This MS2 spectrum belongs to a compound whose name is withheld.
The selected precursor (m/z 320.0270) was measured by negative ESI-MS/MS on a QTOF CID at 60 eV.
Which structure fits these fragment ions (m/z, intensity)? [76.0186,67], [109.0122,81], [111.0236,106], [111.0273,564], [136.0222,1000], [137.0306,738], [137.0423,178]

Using [M-H]-, the arithmetic 320.0270 + 1.0073 gives 321.0343 Da for M.
Accurate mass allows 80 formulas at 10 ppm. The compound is C14H12ClN3O2S (+1.2 ppm, 10 rings plus double bonds).
Product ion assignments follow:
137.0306 C7H7NS-, loss of C7H4ClN2O2
136.0222 C7H6NS-, loss of C7H5ClN2O2
76.0186 C5H2N-, loss of C9H9ClN2O2S
On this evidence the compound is N-{3-carbamoyl-4H,5H,6H-cyclopenta[b]thiophen-2-yl}-4-chloropyridine-2-carboxamide (C14H12ClN3O2S), SMILES NC(=O)c1c(NC(=O)c2cc(Cl)ccn2)sc2c1CCC2.
